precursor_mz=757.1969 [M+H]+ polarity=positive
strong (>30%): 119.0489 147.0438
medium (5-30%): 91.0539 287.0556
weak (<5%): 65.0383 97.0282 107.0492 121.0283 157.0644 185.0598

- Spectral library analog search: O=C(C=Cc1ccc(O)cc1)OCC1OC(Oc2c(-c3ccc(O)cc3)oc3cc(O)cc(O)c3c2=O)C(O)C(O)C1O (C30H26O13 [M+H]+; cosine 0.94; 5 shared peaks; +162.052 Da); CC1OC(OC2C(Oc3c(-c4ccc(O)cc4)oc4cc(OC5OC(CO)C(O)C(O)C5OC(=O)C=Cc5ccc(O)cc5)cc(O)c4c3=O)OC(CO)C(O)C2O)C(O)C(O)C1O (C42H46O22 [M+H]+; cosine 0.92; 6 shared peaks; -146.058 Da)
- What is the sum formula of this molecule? C36H36O18
- Identify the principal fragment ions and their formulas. 287.0556 C15H11O6+; 147.0438 C9H7O2+; 119.0489 C8H7O+; 91.0539 C7H7+
- Motif-indicating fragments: 147.0438 = coumaroyl acylium; 91.0539 = benzyl/tropylium
- IHD? 19
- Annotation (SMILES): O=C(C=Cc1ccc(O)cc1)OC1C(Oc2c(-c3ccc(O)cc3)oc3cc(OC4OC(CO)C(O)C(O)C4O)cc(O)c3c2=O)OC(CO)C(O)C1O
- Instrument: Orbitrap ID-X
- CE: NCE 60
